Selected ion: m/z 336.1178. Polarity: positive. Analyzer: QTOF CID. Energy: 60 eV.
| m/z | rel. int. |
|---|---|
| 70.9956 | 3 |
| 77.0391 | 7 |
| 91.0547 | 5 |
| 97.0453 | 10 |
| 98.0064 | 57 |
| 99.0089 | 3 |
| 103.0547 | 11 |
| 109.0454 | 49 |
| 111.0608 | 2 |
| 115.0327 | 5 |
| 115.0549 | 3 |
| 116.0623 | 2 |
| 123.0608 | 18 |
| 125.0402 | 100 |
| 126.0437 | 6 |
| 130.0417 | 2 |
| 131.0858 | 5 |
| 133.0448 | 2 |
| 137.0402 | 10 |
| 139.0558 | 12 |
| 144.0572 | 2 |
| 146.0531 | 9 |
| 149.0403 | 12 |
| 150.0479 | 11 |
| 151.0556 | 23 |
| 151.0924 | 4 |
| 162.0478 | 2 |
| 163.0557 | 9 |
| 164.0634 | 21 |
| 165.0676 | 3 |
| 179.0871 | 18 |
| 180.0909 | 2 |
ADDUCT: [M+H]+
FORMULA: C16H18FN3O2S
SMILES: CC1(C)CC(NC(=O)NCc2cscn2)c2ccc(F)cc2O1
